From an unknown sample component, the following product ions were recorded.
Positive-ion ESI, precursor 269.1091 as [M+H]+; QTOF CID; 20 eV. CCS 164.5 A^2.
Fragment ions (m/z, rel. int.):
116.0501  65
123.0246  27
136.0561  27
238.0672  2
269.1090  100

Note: [M+H]+ assumed; M = 269.1091 - 1.0073 = 268.1018 Da.
Of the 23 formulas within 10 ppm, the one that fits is C16H13FN2O (+2.4 ppm, RDBE 11).
Subformula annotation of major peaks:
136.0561 C8H7FN+, loss of C8H7NO
123.0246 C7H4FO+, loss of C9H10N2
ID: CN(Cc1cccc(C#N)c1)C(=O)c1ccccc1F  FORMULA: C16H13FN2O
Alternative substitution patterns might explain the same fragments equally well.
